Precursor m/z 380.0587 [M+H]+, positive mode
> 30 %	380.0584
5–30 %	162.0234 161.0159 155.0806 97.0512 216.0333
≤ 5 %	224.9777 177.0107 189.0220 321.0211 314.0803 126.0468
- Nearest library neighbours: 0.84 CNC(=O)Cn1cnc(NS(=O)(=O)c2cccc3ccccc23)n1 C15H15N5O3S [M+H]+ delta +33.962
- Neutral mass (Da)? 379.0506
- Candidate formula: C15H14ClN5O3S
- What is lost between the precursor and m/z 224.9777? C5H9N5O
- Compound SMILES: CNC(=O)Cn1cnc(NS(=O)(=O)c2ccc(Cl)c3ccccc23)n1
- Instrument: Bruker timsTOF Pro 2
- Which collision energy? stepped 20/40/60 eV
- CCS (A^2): 187.3
